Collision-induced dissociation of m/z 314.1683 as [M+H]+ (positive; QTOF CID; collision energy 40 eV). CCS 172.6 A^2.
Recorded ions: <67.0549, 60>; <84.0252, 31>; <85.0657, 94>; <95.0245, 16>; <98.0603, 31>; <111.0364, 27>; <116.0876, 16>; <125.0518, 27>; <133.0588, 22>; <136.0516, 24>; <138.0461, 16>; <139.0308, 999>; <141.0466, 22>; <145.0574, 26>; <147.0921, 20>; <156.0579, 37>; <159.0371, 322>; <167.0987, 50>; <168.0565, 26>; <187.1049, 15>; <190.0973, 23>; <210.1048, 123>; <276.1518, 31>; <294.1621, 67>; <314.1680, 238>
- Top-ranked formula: C15H21F2N3O2
- Anyone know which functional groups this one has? amide, morpholine, pyrazole
- Compound: 5-[(4aR,7aR)-2,2-dimethyl-octahydrocyclopenta[b][1,4]oxazine-4-carbonyl]-1-(2,2-difluoroethyl)-1H-pyrazole
- Which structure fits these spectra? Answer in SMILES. CC1(C)CN(C(=O)c2ccnn2CC(F)F)C2CCCC2O1
